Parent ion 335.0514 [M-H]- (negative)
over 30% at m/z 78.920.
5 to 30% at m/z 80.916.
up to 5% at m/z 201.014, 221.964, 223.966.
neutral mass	336.0586
formula	C14H17BrN4O
rdbe	8
smiles	CNC(=O)C(C)(C)CNc1ccnc2cc(Br)cnc12
instrument	Bruker timsTOF Pro 2
collision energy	60 eV
ccs	170.7
